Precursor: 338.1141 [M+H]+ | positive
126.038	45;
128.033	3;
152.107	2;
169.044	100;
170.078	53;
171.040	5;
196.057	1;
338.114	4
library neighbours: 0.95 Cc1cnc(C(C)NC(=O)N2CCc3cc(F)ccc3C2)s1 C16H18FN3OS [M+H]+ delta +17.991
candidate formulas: C10H17ClFN7O3 (+0.8 ppm), C16H17F2N3OS (+2.3 ppm), C16H20NO5P (-3.2 ppm), C8H16ClF4N7O (+8.1 ppm); 68 CHNOPSFCl formulas within 10 ppm
formula: C16H17F2N3OS
precursor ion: C16H18F2N3OS+
smiles: CCC(NC(=O)N1CCc2c(F)ccc(F)c2C1)c1nccs1
name: 5,8-difluoro-N-[1-(1,3-thiazol-2-yl)propyl]-1,2,3,4-tetrahydroisoquinoline-2-carboxamide
instrument: Bruker timsTOF Pro 2
collision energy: 20 eV
ccs: 176.4
